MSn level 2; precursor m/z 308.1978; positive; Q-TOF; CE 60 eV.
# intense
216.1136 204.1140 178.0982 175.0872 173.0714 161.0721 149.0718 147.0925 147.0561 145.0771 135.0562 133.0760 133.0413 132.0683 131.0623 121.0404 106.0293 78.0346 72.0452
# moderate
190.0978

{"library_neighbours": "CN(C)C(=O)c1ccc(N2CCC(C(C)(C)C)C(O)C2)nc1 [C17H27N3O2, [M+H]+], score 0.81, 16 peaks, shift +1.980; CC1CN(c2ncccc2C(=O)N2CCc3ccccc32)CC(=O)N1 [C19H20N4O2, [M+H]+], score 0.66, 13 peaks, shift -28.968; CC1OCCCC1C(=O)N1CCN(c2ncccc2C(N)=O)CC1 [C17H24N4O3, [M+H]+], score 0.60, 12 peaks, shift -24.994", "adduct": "[M+H]+", "neutral_mass": "307.1896", "formula": "C16H25N3O3", "groups": "amide, methoxy, pyridine, morpholine", "smiles": "COCC1CN(c2ccc(C(=O)N(C)C)cn2)CC(C)(C)O1"}
